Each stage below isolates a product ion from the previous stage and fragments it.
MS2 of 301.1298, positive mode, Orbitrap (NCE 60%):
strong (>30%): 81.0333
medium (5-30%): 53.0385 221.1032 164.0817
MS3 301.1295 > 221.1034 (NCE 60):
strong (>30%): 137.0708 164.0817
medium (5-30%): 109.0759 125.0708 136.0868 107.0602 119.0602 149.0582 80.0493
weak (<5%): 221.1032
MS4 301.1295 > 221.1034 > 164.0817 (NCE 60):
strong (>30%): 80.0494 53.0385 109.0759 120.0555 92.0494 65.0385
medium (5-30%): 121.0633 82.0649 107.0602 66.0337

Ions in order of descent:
C15H17N4O3+ -(C5H4O)-> C10H13N4O2+ -(C2H3NO)-> C8H10N3O+
ADDUCT	[M+H]+
FORMULA	C15H16N4O3
SMILES	Cc1cnc2c(c1NCc1ccco1)c(=O)n(C)c(=O)n2C
